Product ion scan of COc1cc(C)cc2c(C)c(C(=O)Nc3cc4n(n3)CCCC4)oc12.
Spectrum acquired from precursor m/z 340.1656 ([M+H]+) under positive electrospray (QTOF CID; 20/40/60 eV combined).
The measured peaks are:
91.055|0.03, 115.055|0.03 <C9H7+>, 117.071|0.03 <C9H9+>, 119.086|0.02 <C9H11+>, 122.036|0.23 <C5H4N3O+>, 132.058|0.03 <C7H6N3+>, 147.081|0.05 <C10H11O+>, 149.097|0.07 <C10H13O+>, 162.068|0.08 <C8H8N3O+>, 164.083|0.41 <C8H10N3O+>, 177.092|0.12 <C11H13O2+>, 203.071|0.09 <C12H11O3+>, 279.137|0.02, 307.133|0.08 <C18H17N3O2+>, 322.156|0.33 <C19H20N3O2+>, 340.167|1.00 <C19H22N3O3+>
CCS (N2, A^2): 187.6
